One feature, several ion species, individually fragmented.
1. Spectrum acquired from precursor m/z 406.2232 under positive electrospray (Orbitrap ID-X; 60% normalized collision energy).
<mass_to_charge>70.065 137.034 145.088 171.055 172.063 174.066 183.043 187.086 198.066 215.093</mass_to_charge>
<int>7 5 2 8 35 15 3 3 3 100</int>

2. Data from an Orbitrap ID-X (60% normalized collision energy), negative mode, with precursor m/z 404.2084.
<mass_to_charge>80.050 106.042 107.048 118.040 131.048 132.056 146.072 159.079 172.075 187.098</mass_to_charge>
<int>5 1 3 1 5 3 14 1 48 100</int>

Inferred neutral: 405.2159 from 406.2232 as [M+H]+, 405.2157 from 404.2084 as [M-H]-
Elemental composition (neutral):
C23H27N5O2
What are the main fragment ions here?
from the [M+H]+ precursor, 215.093 C11H11N4O+, 198.066 C11H8N3O+, 174.066 C9H8N3O+, 171.055 C10H7N2O+, 70.065 C4H8N+
Please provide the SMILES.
N1(C(=O)Nc2ccc(-n3nc(C)cc3C)nc2)CCCC1Cc1cccc(OC)c1
